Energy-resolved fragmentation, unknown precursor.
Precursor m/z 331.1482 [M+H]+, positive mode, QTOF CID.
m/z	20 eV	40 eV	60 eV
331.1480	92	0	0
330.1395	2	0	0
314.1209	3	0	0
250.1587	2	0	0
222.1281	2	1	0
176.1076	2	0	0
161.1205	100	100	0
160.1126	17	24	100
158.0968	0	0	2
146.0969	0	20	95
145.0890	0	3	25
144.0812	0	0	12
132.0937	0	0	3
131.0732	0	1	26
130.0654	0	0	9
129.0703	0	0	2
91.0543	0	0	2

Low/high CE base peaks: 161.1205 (C11H15N+) / 160.1126 (C11H14N+).
1. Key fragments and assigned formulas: 161.1205 C11H15N+; 160.1126 C11H14N+; 146.0969 C10H12N+; 145.0890 C10H11N+; 144.0812 C10H10N+; 131.0732 C9H9N+
2. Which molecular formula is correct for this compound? C18H22N2O2S
3. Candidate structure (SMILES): C1CCc2c(C)cc(C)cc2N1Cc1ccccc1S(N)(=O)=O
